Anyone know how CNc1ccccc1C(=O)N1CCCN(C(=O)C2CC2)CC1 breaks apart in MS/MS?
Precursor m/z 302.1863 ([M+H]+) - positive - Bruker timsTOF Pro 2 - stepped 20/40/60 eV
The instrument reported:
**abundant (30-100%)** 134.0605 [C8H8NO+]
**less abundant (5-30%)** 77.0389 [C6H5+], 91.0546 [C7H7+], 106.0657 [C7H8N+], 116.0499 [C8H6N+], 302.1868 [C17H24N3O2+]
**low abundance (0-5%)** 79.0547 [C6H7+], 169.1345 [C9H17N2O+]
